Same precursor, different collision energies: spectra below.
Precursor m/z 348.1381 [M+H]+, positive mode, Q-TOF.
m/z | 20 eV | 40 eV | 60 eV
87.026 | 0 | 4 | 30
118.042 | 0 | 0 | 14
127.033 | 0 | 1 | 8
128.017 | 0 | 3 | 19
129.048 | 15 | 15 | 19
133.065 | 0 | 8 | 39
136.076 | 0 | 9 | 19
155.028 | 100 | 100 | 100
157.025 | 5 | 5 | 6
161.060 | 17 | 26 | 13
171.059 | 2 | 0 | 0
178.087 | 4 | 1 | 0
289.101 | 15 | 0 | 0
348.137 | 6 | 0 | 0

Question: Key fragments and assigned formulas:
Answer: 289.101 C15H17N2O2S+, 161.060 C10H9O2+, 155.028 C6H7N2OS+, 136.076 C8H10NO+, 133.065 C9H9O+, 129.048 C5H9N2S+
Question: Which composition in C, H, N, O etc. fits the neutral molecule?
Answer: C17H21N3O3S
Question: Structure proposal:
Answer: C(=O)(CC(NC(C)=O)c1ccc(OC)cc1)Nc1nc(C)c(C)s1
